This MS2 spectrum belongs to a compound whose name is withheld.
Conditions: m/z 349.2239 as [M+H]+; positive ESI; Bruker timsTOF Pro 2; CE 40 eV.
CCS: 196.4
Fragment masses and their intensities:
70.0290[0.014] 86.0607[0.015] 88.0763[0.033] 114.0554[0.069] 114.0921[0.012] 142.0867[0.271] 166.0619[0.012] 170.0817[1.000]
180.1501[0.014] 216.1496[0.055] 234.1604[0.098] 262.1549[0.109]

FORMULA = C18H28N4O3
SMILES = O=C(CCC(=O)N1CCOCC1)Nc1cc(CC2CCCCC2)n[nH]1
NAME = N-[3-(cyclohexylmethyl)-1H-pyrazol-5-yl]-4-(morpholin-4-yl)-4-oxobutanamide
